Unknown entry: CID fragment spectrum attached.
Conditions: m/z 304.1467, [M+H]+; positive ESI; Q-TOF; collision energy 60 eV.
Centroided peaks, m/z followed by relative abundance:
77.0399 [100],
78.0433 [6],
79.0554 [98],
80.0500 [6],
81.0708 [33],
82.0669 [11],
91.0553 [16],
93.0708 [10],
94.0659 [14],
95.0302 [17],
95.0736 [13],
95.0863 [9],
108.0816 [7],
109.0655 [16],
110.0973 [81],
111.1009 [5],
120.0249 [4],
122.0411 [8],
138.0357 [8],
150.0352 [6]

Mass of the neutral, [M+H]+ basis: 304.1467 - 1.0073 = 303.1394 Da
Mass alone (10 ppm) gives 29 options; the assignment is C16H18FN3O2, error +3.7 ppm, RDBE 9.
How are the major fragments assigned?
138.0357 C7H5FNO+, loss of C9H14N2O
122.0411 C7H5FN+, loss of C9H14N2O2
110.0973 C7H12N+, loss of C9H7FN2O2
95.0863 C7H11+, loss of C9H8FN3O2
95.0736 C6H9N+, loss of C10H10FN2O2
82.0669 C5H8N+, loss of C11H11FN2O2
81.0708 C6H9+, loss of C10H10FN3O2
This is N-[(5-fluoro-1,2-benzoxazol-3-yl)methyl]-2-azaspiro[3.4]octane-1-carboxamide (C16H18FN3O2): O=C(NCc1noc2ccc(F)cc12)C1NCC12CCCC2
